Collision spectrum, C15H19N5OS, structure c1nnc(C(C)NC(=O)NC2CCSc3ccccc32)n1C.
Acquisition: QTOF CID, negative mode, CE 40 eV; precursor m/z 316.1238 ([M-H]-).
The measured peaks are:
164.0610 184
164.0547 227 C9H10NS-
164.0522 143
136.0229 416 C7H6NS-
109.0121 999 C6H5S-
CCS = 176.0
